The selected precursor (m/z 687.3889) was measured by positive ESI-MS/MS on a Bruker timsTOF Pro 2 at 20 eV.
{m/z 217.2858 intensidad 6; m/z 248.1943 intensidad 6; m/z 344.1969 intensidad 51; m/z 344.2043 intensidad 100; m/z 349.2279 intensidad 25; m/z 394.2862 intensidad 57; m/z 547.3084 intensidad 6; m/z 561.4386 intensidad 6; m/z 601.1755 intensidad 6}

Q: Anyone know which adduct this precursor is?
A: [2M+H]+
Q: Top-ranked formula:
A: C19H25N3O3
Q: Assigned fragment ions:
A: 344.1969 C19H26N3O3+
Q: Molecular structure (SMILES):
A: CCn1cc(C2CCN(C(=O)c3c(OC)cccc3OC)CC2)cn1
